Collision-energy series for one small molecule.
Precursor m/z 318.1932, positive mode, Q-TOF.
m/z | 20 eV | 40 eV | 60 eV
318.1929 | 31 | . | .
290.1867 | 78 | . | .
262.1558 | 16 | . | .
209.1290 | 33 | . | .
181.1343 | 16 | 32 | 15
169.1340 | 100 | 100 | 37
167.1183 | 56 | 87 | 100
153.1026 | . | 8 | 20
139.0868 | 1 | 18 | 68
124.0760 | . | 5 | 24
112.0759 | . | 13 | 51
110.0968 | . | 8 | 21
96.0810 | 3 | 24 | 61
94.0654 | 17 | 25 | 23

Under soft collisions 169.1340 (C9H17N2O+) leads; under hard collisions 167.1183 (C9H15N2O+) leads.
{"adduct": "[M+H]+", "fragments": "209.1290 C11H17N2O2+; 181.1343 C10H17N2O+; 169.1340 C9H17N2O+; 167.1183 C9H15N2O+; 153.1026 C8H13N2O+; 139.0868 C7H11N2O+; 124.0760 C7H10NO+; 112.0759 C6H10NO+", "formula": "C16H23N5O2", "smiles": "CN1CCC2(CCN(C(=O)Cn3cc(C4CC4)nn3)CC2)C1=O"}
